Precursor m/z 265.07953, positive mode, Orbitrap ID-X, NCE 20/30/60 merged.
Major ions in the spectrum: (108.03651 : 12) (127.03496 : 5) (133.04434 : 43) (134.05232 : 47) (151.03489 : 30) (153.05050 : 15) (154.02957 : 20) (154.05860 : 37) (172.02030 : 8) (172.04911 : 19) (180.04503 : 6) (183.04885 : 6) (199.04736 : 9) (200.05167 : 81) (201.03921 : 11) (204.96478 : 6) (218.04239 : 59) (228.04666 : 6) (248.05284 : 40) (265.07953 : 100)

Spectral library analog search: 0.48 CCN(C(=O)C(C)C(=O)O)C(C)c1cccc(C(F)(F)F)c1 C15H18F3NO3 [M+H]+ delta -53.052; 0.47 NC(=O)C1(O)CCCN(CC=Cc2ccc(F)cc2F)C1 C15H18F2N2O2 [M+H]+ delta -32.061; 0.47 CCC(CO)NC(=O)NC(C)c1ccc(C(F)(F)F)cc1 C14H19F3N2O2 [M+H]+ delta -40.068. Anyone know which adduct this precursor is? [M+H]+. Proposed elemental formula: C10H11F3N2O3. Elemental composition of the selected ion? C10H12F3N2O3+. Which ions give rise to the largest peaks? 248.05284 C10H9F3NO3+; 218.04239 C9H7F3NO2+; 201.03921 C9H6F3NO+; 200.05167 C9H8F2NO2+; 199.04736 C9H6F3N2+; 183.04885 C9H7F2NO+; 172.04911 C9H7F3+; 154.02957 C7H5FNO2+. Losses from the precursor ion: H3N (ammonia) to 248.05284. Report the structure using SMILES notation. c1cc(F)c(C(C)(N)C(F)(F)CO)cc1[N+](=O)[O-].
